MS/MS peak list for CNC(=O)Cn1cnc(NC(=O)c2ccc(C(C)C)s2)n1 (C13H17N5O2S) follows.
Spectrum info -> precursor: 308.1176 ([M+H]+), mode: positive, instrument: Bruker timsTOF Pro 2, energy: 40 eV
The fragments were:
85.0111 = 35 [C4H5S+]
91.0550 = 13
125.0428 = 19 [C7H9S+]
153.0379 = 100 [C8H9OS+]
182.0680 = 10 [C6H8N5O2+]
219.0705 = 11 [C10H11N4S+]
275.0835 = 15 [C12H13N5OS+]
290.1078 = 31 [C13H16N5OS+]
